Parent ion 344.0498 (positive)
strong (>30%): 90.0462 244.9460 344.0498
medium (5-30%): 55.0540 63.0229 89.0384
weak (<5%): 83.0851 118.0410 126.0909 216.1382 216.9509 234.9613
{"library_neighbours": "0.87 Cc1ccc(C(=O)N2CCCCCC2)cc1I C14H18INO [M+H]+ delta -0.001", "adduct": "[M+H]+", "neutral_mass": "343.0433", "formula": "C14H18INO", "smiles": "Cc1ccc(C(=O)N2CCC(C)CC2)cc1I", "name": "1-(3-iodo-4-methylbenzoyl)-4-methylpiperidine", "instrument": "Orbitrap ID-X, MSn scans merged into one pseudo-MS2", "collision_energy": "merged NCE 20/40/45/60"}
